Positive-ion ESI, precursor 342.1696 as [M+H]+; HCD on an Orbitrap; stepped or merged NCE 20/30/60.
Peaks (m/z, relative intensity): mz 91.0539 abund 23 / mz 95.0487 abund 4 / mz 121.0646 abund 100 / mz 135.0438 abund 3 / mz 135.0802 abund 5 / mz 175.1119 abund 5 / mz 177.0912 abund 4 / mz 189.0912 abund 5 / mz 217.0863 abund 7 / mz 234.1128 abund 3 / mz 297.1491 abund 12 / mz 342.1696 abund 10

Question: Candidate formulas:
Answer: C20H23NO4 (-1.1 ppm), C12H25ClFN5O3 (-2.0 ppm), C13H23N7O2S (-3.1 ppm), C13H29ClN3O3P (-3.5 ppm), C13H28FN3O2S2 (+4.8 ppm); 22 CHNOPSFCl formulas within 5 ppm
Question: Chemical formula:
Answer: C20H23NO4
Question: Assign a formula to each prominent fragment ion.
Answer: 217.0863 C13H13O3+, 121.0646 C8H9O+, 91.0539 C7H7+
Question: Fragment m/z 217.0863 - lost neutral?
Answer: C7H11NO
Question: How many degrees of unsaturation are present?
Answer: 10
Question: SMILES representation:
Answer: C1(C)(C)Cc2cccc(OCC(=O)NCc3cccc(OC)c3)c2O1
